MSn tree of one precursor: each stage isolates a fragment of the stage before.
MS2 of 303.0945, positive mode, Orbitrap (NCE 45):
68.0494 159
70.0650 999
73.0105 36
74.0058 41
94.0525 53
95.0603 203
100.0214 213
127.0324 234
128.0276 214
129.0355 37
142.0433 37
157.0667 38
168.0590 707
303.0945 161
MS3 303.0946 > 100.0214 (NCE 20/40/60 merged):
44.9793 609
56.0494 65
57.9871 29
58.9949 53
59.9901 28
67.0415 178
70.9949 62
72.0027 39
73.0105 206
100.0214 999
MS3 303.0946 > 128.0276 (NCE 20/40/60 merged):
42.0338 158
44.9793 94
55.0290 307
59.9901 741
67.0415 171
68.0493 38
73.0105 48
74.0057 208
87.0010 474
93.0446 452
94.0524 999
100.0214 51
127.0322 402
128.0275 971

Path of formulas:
C11H19N4O2S2+ -(C7H13N3O2S)-> C4H6NS+
C11H19N4O2S2+ -(C7H13NO2S)-> C4H6N3S+
How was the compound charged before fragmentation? [M+H]+. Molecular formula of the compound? C11H18N4O2S2. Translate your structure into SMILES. C1CC(N(C)S(=O)(=O)C2CC2)CN1c1nc(C)ns1.
